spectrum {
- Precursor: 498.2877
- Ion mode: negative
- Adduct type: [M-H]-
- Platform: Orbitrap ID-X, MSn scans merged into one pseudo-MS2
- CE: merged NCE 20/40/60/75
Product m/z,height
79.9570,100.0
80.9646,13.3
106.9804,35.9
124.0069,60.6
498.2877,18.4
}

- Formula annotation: C26H45NO6S
- Structure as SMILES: CC12CCC(O)CC1CC(O)C1C2CCC2(C)C(C(C)CCC(=O)NCCS(=O)(=O)O)CCC12
- Which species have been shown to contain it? Homo sapiens
